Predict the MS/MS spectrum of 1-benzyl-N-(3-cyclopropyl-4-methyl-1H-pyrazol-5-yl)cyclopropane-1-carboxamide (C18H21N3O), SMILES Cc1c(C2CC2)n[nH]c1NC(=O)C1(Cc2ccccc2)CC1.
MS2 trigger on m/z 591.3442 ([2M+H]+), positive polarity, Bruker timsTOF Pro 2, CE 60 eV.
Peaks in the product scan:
abundant (over 30%): m/z 296.177 [C18H22N3O+]
less abundant (5 to 30%): m/z 278.165 [C18H20N3+], 226.123, 213.140, 206.128, 164.082 [C8H10N3O+], 159.081 [C11H11O+], 156.082 [C11H10N+], 138.103 [C7H12N3+], 117.070 [C9H9+], 91.054 [C7H7+]
Ion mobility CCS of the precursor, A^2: 251.4
